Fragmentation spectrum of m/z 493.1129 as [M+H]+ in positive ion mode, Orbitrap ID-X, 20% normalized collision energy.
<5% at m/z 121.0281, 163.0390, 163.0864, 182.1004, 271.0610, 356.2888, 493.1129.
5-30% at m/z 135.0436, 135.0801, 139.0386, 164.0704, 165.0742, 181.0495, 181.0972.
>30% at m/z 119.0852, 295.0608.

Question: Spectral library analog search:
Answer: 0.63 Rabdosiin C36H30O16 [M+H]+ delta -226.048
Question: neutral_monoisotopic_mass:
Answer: 492.1056
Question: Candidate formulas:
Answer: C26H20O10 (0.0 ppm), C30H21ClN2OS (-1.4 ppm), C20H30Cl2F3O2PS (+4.7 ppm); 257 CHNOPSFCl formulas within 5 ppm
Question: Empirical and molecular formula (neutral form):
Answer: C26H20O10
Question: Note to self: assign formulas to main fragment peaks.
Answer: 295.0608 C17H11O5+; 181.0495 C9H9O4+; 135.0436 C8H7O2+
Question: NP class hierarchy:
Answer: Shikimates and Phenylpropanoids; Lignans
Question: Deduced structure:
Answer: O=C(C=Cc1ccc(O)c2oc(-c3ccc(O)c(O)c3)cc12)OC(Cc1ccc(O)c(O)c1)C(=O)O
Question: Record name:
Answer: Salvianolic acid C
